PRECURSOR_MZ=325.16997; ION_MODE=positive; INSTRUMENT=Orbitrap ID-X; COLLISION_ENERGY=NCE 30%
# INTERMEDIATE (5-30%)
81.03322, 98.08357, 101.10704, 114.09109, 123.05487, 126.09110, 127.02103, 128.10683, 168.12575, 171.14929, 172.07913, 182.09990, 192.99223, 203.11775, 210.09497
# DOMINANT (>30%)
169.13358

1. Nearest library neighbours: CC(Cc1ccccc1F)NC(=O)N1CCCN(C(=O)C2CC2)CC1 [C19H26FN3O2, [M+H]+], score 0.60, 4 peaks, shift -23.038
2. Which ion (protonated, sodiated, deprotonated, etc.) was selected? [M+H]+
3. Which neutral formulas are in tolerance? C16H30Cl2O2 (+1.3 ppm), C15H24N4O2S (+2.1 ppm), C13H29N2O3PS (-3.0 ppm); 16 CHNOPSFCl formulas within 5 ppm
4. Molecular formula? C15H24N4O2S
5. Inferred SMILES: CCCc1nnsc1C(=O)N1CCCN(C2CCOC2)CC1
